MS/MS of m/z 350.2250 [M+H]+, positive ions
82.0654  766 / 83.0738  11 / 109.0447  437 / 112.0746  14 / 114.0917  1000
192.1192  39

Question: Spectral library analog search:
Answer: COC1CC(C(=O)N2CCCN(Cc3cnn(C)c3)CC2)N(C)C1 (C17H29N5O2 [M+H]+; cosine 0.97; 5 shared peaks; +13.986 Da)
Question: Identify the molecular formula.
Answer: C19H28FN3O2
Question: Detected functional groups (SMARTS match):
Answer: amide, methoxy, tertiary amine, benzene ring, piperidine, pyrrolidine, aryl fluoride
Question: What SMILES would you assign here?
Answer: Fc1ccc(CN2CCC(NC(=O)C3CC(OC)CN3C)CC2)cc1
Question: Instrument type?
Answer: Bruker timsTOF Pro 2
Question: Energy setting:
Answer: 40 eV
Question: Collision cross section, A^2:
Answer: 180.9
